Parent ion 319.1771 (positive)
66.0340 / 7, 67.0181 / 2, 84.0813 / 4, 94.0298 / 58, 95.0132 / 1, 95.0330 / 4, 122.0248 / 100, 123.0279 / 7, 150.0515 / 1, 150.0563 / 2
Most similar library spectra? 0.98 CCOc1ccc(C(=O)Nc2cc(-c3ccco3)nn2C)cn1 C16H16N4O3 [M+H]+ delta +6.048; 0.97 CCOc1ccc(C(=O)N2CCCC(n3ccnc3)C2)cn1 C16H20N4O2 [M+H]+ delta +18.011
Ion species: [M+H]+
State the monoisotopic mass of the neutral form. 318.1692
What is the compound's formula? C16H22N4O3
Signature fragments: 84.0813 = tetrahydropyridinium (piperidine type)
Molecular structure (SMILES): CCOc1ccc(C(=O)N2CCCC(N3CCNC3=O)C2)cn1
What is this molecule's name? 1-[1-(6-ethoxypyridine-3-carbonyl)piperidin-3-yl]imidazolidin-2-one
Instrument: Bruker timsTOF Pro 2
Energy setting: 60 eV
Collision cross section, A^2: 174.8
